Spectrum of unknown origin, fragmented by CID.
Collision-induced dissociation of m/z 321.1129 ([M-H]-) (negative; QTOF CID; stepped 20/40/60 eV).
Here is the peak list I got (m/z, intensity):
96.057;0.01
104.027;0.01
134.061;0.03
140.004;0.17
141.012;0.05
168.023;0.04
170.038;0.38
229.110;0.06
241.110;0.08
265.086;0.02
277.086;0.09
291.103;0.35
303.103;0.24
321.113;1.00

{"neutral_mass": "322.1197", "formula": "C15H19ClN4O2", "smiles": "CN(Cc1cc(O)ccc1Cl)Cc1nnc2n1CCOCC2"}
